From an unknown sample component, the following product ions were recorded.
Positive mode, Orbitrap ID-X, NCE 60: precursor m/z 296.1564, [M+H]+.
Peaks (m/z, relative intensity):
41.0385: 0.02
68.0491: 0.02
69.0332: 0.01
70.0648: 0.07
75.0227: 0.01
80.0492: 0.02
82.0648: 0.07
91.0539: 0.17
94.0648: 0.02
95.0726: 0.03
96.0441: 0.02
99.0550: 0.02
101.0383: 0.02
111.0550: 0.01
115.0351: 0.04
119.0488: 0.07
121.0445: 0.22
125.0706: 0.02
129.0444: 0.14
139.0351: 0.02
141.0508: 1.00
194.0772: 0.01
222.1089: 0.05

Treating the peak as [M+H]+ leaves a neutral of 296.1564 - 1.0073 = 295.1491 Da.
With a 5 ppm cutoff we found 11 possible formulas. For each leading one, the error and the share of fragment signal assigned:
C9H21N5O6 -0.2 ppm, 63%
C15H19F2N3O -1.7 ppm, 100%
C8H16F3N9 +3.5 ppm, 73%
C10H17N9O2 -4.7 ppm, 88%
m/z 121.0445 fits C15H19F2N3O (as C8H6F+) and rules out C10H17N9O2.
Selected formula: C15H19F2N3O (error -1.7 ppm, RDBE 7).
Product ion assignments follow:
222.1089 C13H14F2N+, loss of C2H6N2O
141.0508 C8H7F2+, loss of C7H13N3O
121.0445 C8H6F+, loss of C7H14FN3O
115.0351 C6H5F2+, loss of C9H15N3O
95.0726 C6H9N+, loss of C9H11F2N2O
91.0539 C7H7+, loss of C8H13F2N3O; benzyl/tropylium
82.0648 C5H8N+, loss of C10H12F2N2O
70.0648 C4H8N+, loss of C11H12F2N2O
Which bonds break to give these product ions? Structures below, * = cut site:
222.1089 *C1CCN(CCc2ccc(F)c(F)c2)CC1*
141.0508 *CCc1ccc(F)c(F)c1
115.0351 *c1ccc(F)c(F)c1
Pretty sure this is CN1C(=O)NC2CN(CCc3ccc(F)c(F)c3)CCC21 - formula checks out as C15H19F2N3O.
Any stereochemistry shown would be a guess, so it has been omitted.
